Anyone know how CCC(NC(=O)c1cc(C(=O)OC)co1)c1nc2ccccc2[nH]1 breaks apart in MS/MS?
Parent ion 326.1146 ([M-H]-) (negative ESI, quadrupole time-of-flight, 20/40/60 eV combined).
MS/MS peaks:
strong (>30%): 157.078 [C10H9N2-] 200.083 [C11H10N3O-] 326.115 [C17H16N3O4-]
medium (5-30%): 117.046 [C7H5N2-] 125.025 [C6H5O3-]
weak (<5%): 65.003 [C4HO-] 156.069 [C7H10NO3-] 168.030 [C7H6NO4-] 172.087 [C10H10N3-]
